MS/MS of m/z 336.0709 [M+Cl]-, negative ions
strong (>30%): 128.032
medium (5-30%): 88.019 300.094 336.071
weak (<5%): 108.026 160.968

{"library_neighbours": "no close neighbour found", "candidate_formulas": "C12H22Cl2FNO2 (+1.1 ppm), C10H15N5O6 (-2.4 ppm), C16H13F2N3O (-3.9 ppm); 19 CHNOPSFCl formulas within 5 ppm", "formula": "C16H13F2N3O", "fragments": "300.094 C16H12F2N3O-; 128.032 C6H4F2N-; 108.026 C6H3FN-; 88.019 C6H2N-", "neutral_losses": "ClH (hydrogen chloride) to 300.094", "groups": "urea, benzene ring, indole, aryl fluoride", "smiles": "c1(NC(=O)Nc2ccc(F)c(F)c2)cn(C)c2ccccc12", "instrument": "Orbitrap ID-X, MSn scans merged into one pseudo-MS2", "collision_energy": "stepped or merged NCE 15/20/40/60"}
